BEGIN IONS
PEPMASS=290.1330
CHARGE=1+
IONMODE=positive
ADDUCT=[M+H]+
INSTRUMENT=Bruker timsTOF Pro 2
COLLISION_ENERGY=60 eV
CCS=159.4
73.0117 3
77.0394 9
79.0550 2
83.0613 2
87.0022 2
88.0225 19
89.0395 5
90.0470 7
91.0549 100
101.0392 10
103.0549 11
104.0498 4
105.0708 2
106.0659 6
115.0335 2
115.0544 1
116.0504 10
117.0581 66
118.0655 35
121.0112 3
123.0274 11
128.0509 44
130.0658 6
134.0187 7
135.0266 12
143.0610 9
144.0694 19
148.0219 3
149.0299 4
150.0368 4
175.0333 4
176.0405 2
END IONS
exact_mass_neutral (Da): 289.1249
Main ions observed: 128.0509 C9H6N+, 117.0581 C8H7N+, 91.0549 C7H7+
Annotation, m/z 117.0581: C8H7N+
Any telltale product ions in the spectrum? 91.0549 = benzyl/tropylium, 77.0394 = phenyl
Assigned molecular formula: C15H19N3OS
Best-matching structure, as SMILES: c1(C2CN(c3nc(CC)ns3)C(C)CO2)ccccc1
